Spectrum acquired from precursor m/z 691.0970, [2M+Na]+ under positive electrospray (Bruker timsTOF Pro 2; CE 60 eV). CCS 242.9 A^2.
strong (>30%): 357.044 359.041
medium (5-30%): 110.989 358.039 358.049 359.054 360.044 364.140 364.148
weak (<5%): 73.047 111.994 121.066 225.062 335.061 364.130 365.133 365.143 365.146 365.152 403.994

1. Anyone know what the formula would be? C16H15ClN2O2S
2. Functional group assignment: amide, lactam, benzene ring, thiophene, aryl chloride
3. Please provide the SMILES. N(C)(C(=O)c1cccs1)C1CCN(c2ccccc2Cl)C1=O
